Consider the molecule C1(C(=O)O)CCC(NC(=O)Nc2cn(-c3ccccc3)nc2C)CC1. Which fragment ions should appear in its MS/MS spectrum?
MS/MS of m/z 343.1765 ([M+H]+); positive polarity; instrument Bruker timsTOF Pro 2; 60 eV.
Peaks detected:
| m/z | rel. int. | ion |
|---|---|---|
| 77.040 | 32 | C6H5+ |
| 97.040 | 26 | C4H5N2O+ |
| 104.051 | 34 | C7H6N+ |
| 117.058 | 29 | C8H7N+ |
| 128.050 | 39 | C9H6N+ |
| 130.066 | 100 |  |
| 131.063 | 54 | C8H7N2+ |
| 145.077 | 28 | C9H9N2+ |
| 156.068 | 24 | C10H8N2+ |
| 157.076 | 86 | C10H9N2+ |
| 158.084 | 44 | C10H10N2+ |
| 200.082 | 38 | C11H10N3O+ |
